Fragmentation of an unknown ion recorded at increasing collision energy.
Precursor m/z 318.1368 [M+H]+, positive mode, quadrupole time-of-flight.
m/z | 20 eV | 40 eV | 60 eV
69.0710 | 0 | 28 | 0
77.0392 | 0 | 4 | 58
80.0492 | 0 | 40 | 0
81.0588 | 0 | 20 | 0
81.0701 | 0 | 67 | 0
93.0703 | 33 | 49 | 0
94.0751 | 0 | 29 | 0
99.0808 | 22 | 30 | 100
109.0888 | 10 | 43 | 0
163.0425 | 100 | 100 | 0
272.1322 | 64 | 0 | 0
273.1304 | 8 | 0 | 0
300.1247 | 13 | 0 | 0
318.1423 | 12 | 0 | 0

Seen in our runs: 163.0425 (C6H11O3S+) tops the low-energy scan, 99.0808 (C6H11O+) tops the high-energy scan.
- Assigned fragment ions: 300.1247 C14H22NO4S+; 272.1322 C13H22NO3S+; 163.0425 C6H11O3S+; 109.0888 C7H11N+; 99.0808 C6H11O+; 93.0703 C7H9+; 81.0701 C6H9+; 81.0588 C5H7N+
- Elemental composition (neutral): C14H23NO5S
- Proposed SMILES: O=C(O)C12CCCC1CN(S(=O)(=O)CC1CCOCC1)C2
